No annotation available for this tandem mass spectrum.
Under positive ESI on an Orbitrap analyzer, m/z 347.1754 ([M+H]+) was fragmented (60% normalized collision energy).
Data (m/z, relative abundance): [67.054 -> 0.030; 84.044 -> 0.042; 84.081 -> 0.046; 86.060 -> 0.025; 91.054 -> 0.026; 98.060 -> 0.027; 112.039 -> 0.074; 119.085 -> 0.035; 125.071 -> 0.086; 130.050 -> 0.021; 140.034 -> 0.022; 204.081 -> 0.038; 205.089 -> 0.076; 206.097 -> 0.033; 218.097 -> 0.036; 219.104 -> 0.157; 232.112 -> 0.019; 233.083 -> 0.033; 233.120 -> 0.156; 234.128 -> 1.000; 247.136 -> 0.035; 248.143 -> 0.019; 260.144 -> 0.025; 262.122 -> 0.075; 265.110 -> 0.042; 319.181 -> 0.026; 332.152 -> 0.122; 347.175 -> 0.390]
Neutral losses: CH3 (a methyl radical) to 332.152. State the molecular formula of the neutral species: C22H22N2O2. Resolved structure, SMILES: c1cccc2nc(-c3ccc(CC)cc3)cc(C(=O)N3CCOCC3)c12. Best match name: 2-(4-ethylphenyl)-4-(4-morpholinylcarbonyl)quinoline.
